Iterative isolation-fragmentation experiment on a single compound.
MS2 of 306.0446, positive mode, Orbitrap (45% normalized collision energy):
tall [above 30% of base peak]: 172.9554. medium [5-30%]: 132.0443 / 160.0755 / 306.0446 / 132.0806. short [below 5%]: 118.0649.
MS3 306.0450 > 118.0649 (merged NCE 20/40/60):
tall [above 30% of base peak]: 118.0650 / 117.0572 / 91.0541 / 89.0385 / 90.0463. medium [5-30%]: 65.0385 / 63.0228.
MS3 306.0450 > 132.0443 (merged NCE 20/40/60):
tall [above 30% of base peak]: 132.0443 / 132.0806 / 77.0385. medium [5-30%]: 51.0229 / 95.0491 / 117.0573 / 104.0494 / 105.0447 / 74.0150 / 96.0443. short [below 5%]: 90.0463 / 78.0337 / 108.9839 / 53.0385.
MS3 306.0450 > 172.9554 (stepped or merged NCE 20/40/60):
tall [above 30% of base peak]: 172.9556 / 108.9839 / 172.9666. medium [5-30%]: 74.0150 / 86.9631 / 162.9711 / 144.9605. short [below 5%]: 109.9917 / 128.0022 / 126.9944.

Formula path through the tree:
C16H14Cl2NO+ -(C8H6Cl2O)-> C8H8N+
C16H14Cl2NO+ -(C8H8Cl2)-> C8H6NO+
C16H14Cl2NO+ -(C9H11N)-> C7H3Cl2O+
{"adduct": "[M+H]+", "formula": "C16H13Cl2NO", "smiles": "N1(C(=O)c2c(Cl)cccc2Cl)CCCc2ccccc21", "name": "1-(2,6-dichlorobenzoyl)-1,2,3,4-tetrahydroquinoline"}
